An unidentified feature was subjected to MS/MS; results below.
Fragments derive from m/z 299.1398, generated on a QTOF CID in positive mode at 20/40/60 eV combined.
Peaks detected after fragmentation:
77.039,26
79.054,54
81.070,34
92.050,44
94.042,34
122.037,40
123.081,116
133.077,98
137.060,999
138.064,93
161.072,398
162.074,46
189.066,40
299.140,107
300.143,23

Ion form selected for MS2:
[M+H]+
Determine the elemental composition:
C17H18N2O3
Structure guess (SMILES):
CCc1cc(C)c(C(=O)N2CC(=O)N(C)c3ccccc32)o1
State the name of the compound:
4-(5-ethyl-3-methylfuran-2-carbonyl)-1-methyl-1,2,3,4-tetrahydroquinoxalin-2-one
